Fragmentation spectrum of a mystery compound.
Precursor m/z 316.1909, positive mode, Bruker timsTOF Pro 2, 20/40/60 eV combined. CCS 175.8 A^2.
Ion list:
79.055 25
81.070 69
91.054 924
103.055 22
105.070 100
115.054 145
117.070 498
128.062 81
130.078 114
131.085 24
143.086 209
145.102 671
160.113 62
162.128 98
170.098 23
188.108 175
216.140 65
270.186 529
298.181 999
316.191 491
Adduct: [M+H]+
Neutral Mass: 315.1834
Precursor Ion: C19H26NO3+
Neutral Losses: H2O (water) to 298.181; CH2O2 (formic acid (or H2O + CO)) to 270.186
Formula: C19H25NO3
Smiles: O=C(O)C1CCC(C(=O)N2CCC(Cc3ccccc3)C2)CC1
